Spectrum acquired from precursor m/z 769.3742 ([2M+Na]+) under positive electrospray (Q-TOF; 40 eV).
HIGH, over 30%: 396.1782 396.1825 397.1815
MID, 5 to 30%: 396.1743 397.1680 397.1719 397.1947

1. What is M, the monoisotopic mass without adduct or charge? 373.1914
2. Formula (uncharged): C19H24FN5O2
3. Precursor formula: C38H48F2N10NaO4+
